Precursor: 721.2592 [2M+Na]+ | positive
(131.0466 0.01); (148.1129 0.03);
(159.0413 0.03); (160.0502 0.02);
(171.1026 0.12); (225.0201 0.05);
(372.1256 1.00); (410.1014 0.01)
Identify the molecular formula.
C18H23NO4S
Deduce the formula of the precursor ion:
C36H46N2NaO8S2+
How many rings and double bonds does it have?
8
SMILES:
O=S(=O)(Nc1c(CC)cccc1CC)c1cc(OC)ccc1OC
Instrument:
Bruker timsTOF Pro 2
Which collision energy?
60 eV
Collision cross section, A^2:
255.3
